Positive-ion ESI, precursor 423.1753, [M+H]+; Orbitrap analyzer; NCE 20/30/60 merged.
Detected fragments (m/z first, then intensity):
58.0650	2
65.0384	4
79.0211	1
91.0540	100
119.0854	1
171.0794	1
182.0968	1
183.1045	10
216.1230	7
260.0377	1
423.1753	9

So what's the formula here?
C24H26N2O3S
Structure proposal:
CCCCN(Cc1ccccc1)C(=O)c1ccc(S(=O)(=O)Nc2ccccc2)cc1
